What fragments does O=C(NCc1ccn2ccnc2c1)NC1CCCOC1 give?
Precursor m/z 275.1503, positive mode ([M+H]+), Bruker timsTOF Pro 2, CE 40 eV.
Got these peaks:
strong (>30%): 174.0670 [C9H8N3O+]
medium (5-30%): 131.0610 [C8H7N2+] 132.0689 [C8H8N2+]
weak (<5%): 119.0615 [C7H7N2+] 148.0884 [C8H10N3+]
CCS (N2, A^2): 166.9
